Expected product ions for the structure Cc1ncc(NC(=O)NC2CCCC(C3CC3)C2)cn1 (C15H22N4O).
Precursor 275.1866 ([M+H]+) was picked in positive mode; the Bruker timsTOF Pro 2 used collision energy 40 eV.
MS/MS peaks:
data = [(81.0457,2,"C4H5N2+"),(83.0614,15,"C4H7N2+"),(108.0563,4,"C5H6N3+"),(109.0404,4),(110.0721,62,"C5H8N3+"),(136.0513,100,"C6H6N3O+")]
Collision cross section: 178.1
